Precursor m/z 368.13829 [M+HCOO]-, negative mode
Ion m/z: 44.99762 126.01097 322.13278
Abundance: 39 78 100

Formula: C16H22ClN3O2
Rdbe: 7
Smiles: O=C(NCC1(N2CCOCC2)CCC1)Nc1ccccc1Cl
Instrument: Orbitrap ID-X
Collision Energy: 20% (normalized)
